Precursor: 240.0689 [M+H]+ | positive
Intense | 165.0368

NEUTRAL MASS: 239.0616
CANDIDATE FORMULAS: C11H13NO3S (0.0 ppm), C12H6FN5 (+3.8 ppm), C11H11ClFN3 (-3.9 ppm); 8 CHNOPSFCl formulas within 5 ppm
FORMULA: C11H13NO3S
FRAGMENTS: 165.0368 C9H9OS+
SMILES: O=C(O)CNC(=O)c1cc2c(s1)CCCC2
NAME: 2-(4,5,6,7-tetrahydro-1-benzothiophen-2-ylformamido)acetic acid
INSTRUMENT: Orbitrap ID-X
COLLISION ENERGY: 20% (normalized)
